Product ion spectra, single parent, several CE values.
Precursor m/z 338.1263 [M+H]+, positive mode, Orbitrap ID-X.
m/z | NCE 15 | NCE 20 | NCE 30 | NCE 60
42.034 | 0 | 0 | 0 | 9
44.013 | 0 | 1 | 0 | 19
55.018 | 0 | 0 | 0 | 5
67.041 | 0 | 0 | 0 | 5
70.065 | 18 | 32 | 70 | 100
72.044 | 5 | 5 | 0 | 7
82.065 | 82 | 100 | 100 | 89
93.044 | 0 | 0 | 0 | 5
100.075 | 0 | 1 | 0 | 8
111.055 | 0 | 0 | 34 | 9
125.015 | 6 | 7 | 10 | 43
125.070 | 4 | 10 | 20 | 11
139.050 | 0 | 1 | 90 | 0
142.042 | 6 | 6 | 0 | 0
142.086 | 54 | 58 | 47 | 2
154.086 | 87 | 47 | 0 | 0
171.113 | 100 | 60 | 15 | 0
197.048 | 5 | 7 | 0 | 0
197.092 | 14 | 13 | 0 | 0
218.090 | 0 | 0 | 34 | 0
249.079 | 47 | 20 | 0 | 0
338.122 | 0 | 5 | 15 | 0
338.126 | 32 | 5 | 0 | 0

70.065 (C4H8N+) becomes the base peak at high energy, while 171.113 (C8H15N2O2+) holds that role at low energy.
Fragments	249.079 C13H14ClN2O+, 197.092 C9H13N2O3+, 171.113 C8H15N2O2+, 154.086 C8H12NO2+, 142.086 C7H12NO2+, 139.050 C6H7N2O2+, 125.070 C6H9N2O+, 125.015 C7H6Cl+
Formula	C16H20ClN3O3
Smiles	C1(C)OC2(CCN(C(=O)NCc3ccccc3Cl)CC2)NC1=O
Name	N-[(2-chlorophenyl)methyl]-2-methyl-3-oxo-1-oxa-4,8-diazaspiro[4.5]decane-8-carboxamide
